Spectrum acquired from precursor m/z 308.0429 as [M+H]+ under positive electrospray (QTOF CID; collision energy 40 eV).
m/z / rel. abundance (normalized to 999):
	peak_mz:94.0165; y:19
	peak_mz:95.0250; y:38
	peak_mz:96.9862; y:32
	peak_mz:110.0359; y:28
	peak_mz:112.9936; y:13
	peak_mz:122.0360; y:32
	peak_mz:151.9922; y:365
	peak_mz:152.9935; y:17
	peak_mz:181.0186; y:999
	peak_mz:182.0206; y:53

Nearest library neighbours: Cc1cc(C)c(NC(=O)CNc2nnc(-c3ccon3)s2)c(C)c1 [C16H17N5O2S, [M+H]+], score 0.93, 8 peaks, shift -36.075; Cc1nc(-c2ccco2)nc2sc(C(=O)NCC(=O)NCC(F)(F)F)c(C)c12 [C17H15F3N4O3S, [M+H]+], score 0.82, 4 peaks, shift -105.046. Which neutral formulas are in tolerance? C9H14ClF3NO3P (+1.4 ppm), C9H8F3N5O2S (+1.8 ppm), C8H10ClF4N3O3 (+3.1 ppm), C16H9ClF3N (-6.3 ppm); 66 CHNOPSFCl formulas within 10 ppm. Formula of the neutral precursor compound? C9H8F3N5O2S. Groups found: amide; trifluoromethyl. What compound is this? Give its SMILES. O=C(CNc1nnc(-c2ccon2)s1)NCC(F)(F)F.
